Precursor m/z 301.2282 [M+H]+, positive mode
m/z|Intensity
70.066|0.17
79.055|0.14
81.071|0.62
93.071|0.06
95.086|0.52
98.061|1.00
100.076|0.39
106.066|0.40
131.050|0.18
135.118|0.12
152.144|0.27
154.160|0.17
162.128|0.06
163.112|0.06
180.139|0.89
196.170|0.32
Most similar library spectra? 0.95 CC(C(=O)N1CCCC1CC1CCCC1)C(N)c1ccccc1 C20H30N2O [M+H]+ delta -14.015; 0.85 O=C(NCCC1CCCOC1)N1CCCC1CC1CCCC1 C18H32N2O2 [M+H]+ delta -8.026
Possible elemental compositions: C19H28N2O (+2.5 ppm), C17H33O2P (-3.0 ppm), C18H33ClO (-3.6 ppm), C16H32N2OS (-8.7 ppm); 8 CHNOPSFCl formulas within 10 ppm
So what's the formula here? C19H28N2O
What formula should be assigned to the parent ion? C19H29N2O+
Give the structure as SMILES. c1ccc(C(N)CC(=O)N2CCCC2CC2CCCC2)cc1
Instrument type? Bruker timsTOF Pro 2
Which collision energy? 40 eV
CCS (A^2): 180.3
